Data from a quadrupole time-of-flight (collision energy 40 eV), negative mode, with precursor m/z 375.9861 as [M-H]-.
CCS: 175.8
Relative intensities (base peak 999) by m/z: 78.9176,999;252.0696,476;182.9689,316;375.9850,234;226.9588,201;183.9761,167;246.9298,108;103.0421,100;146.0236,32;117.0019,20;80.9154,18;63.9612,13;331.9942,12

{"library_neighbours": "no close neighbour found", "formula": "C13H16BrNO5S", "precursor_ion": "C13H15BrNO5S-", "fragments": "252.0696 C12H14NO3S-, 183.9761 C7H7BrN-, 182.9689 C7H6BrN-, 146.0236 C8H4NO2-, 78.9176 Br-", "diagnostic_ions": "78.9176 = bromide", "rdbe": "6", "smiles": "Cc1c(Br)cc(NS(=O)(=O)CC2CCCO2)cc1C(=O)O"}
